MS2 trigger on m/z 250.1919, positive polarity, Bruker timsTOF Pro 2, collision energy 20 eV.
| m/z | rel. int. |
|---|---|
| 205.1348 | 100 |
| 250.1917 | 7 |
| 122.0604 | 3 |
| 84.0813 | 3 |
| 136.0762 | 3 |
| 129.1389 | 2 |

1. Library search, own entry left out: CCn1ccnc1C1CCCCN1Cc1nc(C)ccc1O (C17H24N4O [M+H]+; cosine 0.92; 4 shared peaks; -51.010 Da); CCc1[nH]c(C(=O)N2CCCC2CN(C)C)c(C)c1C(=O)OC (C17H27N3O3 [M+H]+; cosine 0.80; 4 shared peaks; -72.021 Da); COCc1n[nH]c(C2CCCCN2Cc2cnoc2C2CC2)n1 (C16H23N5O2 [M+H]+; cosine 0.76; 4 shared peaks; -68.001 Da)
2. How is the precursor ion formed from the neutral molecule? [M+H]+
3. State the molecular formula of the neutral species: C14H23N3O
4. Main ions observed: 205.1348 C12H17N2O+; 122.0604 C7H8NO+
5. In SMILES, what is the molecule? C1(N(C)C)CCCN(Cc2nc(C)ccc2O)C1
